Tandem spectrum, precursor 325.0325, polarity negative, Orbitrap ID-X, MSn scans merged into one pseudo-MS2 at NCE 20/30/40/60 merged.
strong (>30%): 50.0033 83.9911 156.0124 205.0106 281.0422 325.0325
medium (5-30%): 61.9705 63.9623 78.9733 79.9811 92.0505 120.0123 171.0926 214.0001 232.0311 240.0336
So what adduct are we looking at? [M-H]-. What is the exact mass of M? 326.0395. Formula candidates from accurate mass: C9H11FN2O10 (0.0 ppm), C13H14N2O4S2 (+0.9 ppm), C16H11ClN4S (+1.5 ppm), C10H15FN2O5S2 (-2.7 ppm); 53 CHNOPSFCl formulas within 5 ppm. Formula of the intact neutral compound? C13H14N2O4S2. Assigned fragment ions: 281.0422 C12H13N2O2S2-; 205.0106 C6H9N2O2S2-; 83.9911 C3H2NS-. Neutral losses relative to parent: CO2 (carbon dioxide) to 281.0422. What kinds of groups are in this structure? carboxylic acid; sulfonamide; benzene ring; thiazole. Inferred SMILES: c1ccc(S(=O)(=O)NC(C)(C)c2nccs2)cc1C(=O)O.
